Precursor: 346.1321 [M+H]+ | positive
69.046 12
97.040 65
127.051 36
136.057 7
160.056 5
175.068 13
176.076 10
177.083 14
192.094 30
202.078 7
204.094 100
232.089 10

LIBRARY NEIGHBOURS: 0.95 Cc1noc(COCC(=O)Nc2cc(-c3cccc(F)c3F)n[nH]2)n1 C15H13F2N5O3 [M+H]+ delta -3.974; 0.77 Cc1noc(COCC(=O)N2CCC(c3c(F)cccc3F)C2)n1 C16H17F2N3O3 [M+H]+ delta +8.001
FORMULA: C16H16FN5O3
SMILES: Cc1ccc(F)c(-c2cc(NC(=O)COCc3nc(C)no3)[nH]n2)c1
INSTRUMENT: Bruker timsTOF Pro 2
COLLISION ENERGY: 40 eV
CCS: 181.1
